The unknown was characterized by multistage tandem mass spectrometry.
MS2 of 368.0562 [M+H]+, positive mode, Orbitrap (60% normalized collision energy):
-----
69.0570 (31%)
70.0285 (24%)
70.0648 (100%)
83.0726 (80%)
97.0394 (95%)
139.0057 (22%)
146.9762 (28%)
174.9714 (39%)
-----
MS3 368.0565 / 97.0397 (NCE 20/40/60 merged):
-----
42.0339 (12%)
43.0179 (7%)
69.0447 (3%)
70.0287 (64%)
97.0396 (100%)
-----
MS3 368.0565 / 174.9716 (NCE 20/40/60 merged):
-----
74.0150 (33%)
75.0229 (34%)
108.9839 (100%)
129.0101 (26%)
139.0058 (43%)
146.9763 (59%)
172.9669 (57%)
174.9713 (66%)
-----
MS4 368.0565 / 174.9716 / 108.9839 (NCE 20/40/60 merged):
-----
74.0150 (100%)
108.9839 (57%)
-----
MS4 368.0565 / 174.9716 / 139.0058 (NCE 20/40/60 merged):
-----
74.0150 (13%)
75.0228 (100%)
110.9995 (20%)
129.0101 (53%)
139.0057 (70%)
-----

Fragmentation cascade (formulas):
C16H16Cl2N3O3+, minus C12H11Cl2NO2 gives C4H5N2O+
C16H16Cl2N3O3+, minus C9H11N3O2 gives C7H5Cl2O+, minus CH3ClO gives C6H2Cl+
FORMULA	C16H15Cl2N3O3
SMILES	O=C(COc1ccc(Cl)cc1Cl)N1CCC(Oc2ccncn2)C1
